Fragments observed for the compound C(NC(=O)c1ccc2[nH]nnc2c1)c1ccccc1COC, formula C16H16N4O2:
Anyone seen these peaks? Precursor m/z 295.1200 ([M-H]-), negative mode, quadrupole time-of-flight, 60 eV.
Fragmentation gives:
- > 30 %: 89.0272	90.0349	117.0328 [C8H5O-]
- 5–30 %: 88.0196	115.0295	143.0361 [C7H3N4-]
- ≤ 5 %: 173.0469 [C8H5N4O-]	217.0804
